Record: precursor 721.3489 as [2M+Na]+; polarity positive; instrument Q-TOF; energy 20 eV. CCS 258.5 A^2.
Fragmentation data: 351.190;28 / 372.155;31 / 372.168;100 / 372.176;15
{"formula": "C21H23N3O2", "fragments": "372.168 C21H23N3NaO2+"}
